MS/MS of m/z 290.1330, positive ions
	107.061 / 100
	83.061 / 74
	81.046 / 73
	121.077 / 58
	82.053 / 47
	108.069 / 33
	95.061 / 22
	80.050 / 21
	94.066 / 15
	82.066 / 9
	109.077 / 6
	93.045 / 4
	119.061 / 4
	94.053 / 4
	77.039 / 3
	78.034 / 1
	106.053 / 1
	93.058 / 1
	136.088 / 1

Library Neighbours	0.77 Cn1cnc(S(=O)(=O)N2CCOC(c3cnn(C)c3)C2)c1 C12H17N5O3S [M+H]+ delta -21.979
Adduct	[M+H]+
Formula	C15H19N3OS
Fragments	121.077 C7H9N2+; 107.061 C6H7N2+; 83.061 C4H7N2+; 82.053 C4H6N2+; 81.046 C4H5N2+
Smiles	Cc1cnn(C2CN(CCS(=O)c3ccccc3)C2)c1
Instrument	Bruker timsTOF Pro 2
Collision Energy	60 eV
Ccs	167.3
